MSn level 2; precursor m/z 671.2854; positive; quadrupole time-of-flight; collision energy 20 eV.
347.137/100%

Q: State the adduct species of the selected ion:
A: [2M+Na]+
Q: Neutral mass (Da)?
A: 324.1474
Q: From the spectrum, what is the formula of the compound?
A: C19H20N2O3
Q: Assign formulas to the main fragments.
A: 347.137 C19H20N2NaO3+
